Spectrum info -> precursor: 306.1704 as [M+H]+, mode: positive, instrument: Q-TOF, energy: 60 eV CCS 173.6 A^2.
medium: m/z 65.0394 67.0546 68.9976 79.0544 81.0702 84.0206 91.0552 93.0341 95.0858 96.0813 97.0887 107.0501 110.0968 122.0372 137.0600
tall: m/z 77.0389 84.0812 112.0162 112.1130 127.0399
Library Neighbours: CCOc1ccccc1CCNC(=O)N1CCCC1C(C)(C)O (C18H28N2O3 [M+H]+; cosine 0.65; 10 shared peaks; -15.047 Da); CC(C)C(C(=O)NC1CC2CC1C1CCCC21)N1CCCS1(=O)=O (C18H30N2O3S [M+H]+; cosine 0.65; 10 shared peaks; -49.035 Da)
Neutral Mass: 305.1627
Candidate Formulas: C17H23NO4 (+1.4 ppm), C15H25F2NOS (+2.1 ppm), C12H24ClN5O2 (+4.2 ppm), C15H28FNS2 (-5.2 ppm), C12H23F4NO3 (+5.6 ppm); 18 CHNOPSFCl formulas within 10 ppm
Formula: C17H23NO4
Fragments: 127.0399 C6H7O3+; 112.1130 C7H14N+; 77.0389 C6H5+
Groups: amide, methoxy, piperidine
Smiles: C=CCC1N(C(=O)c2cc(=O)c(OC)co2)CCCC1(C)C
